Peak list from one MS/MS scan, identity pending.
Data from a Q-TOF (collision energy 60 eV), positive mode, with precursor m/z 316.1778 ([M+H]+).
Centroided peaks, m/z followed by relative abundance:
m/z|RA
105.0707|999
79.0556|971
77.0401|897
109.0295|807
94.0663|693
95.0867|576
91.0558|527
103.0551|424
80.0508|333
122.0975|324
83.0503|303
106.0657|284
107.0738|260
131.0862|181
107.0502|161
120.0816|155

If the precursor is [M+H]+, then M = 316.1778 - 1.0073 = 315.1705 Da.
Note: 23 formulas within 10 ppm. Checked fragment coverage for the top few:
C13H22FN5O3 -0.5 ppm, 100%
C14H26N3O3P -2.1 ppm, 100%
C16H21N5O2 +3.2 ppm, 100%
C13H25N5O2S -7.5 ppm, 100%
Tie-break: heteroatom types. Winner C16H21N5O2 (+3.2 ppm, RDBE 9); runner-up C13H22FN5O3 needs more element kinds.
Fragment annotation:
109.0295 C6H5O2+, loss of C10H17N5
105.0707 C8H9+, loss of C8H13N5O2
95.0867 C7H11+, loss of C9H11N5O2
94.0663 C6H8N+, loss of C10H14N4O2
91.0558 C7H7+, loss of C9H15N5O2
79.0556 C6H7+, loss of C10H15N5O2
77.0401 C6H5+, loss of C10H17N5O2
Cleavage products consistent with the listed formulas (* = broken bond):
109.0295 *Cc1ccc(C(*)=O)o1
105.0707 *C1CCC2(CC1)CC2*
Answer: C16H21N5O2, o1c(Cn2ccnn2)ccc1C(=O)NC1CCC2(CC1)CC2N
